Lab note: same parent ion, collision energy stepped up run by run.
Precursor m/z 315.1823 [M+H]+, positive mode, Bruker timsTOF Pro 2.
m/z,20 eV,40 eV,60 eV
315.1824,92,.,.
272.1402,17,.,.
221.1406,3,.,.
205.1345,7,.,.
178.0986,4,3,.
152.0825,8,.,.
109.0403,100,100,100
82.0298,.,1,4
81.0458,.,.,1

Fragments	272.1402 C15H18N3O2+, 109.0403 C5H5N2O+
Formula	C17H22N4O2
Smiles	Cn1cc(C(=O)N2CCN(CCOc3ccccc3)CC2)cn1
